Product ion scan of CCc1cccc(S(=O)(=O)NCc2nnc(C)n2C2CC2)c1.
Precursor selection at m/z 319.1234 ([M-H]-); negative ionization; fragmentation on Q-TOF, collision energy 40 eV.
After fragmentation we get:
| m/z | rel. int. | ion |
|---|---|---|
| 64.9691 | 4 | HO2S- |
| 81.0454 | 52 | C4H5N2- |
| 120.0818 | 4 |  |
| 121.0634 | 2 |  |
| 169.0330 | 38 | C8H9O2S- |
| 184.0422 | 65 | C8H10NO2S- |
| 224.0742 | 100 |  |
CCS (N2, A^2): 178.3
